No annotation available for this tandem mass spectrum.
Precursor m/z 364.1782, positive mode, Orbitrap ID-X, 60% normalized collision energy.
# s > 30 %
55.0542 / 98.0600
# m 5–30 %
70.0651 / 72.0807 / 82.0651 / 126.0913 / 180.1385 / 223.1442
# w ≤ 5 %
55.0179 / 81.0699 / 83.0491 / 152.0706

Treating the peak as [M+H]+ leaves a neutral of 364.1782 - 1.0073 = 363.1709 Da.
Candidate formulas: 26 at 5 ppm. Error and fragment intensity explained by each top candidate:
C18H26N3O3P -0.7 ppm, 100%
C19H26ClN3O2 -1.2 ppm, 100%
C20H21N5O2 +3.9 ppm, 100%
In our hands C19H26ClN3O2 and C20H21N5O2 covered the product ions equally; we went with C19H26ClN3O2 (-1.2 ppm, RDBE 8).
Fragment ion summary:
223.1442 C12H19N2O2+, loss of C7H8ClN
180.1385 C11H18NO+, loss of C8H9ClN2O
126.0913 C7H12NO+, loss of C12H15ClN2O
98.0600 C5H8NO+, loss of C14H19ClN2O
82.0651 C5H8N+, loss of C14H19ClN2O2
72.0807 C4H10N+, loss of C15H17ClN2O2
55.0542 C4H7+, loss of C15H20ClN3O2
Here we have N-(5-CHLORO-2-METHYLPHENYL)-4-[2-OXO-2-(PYRROLIDIN-1-YL)ETHYL]PIPERIDINE-1-CARBOXAMIDE, C19H26ClN3O2, whose SMILES is Cc1ccc(Cl)cc1NC(=O)N1CCC(CC(=O)N2CCCC2)CC1.
